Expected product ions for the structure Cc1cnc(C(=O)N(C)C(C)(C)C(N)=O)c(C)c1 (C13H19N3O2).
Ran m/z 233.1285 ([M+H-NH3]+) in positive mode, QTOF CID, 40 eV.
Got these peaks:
peak 77.039 0.13 [C6H5+] / peak 79.055 0.16 / peak 106.066 1.00 [C7H8N+] / peak 124.076 0.04
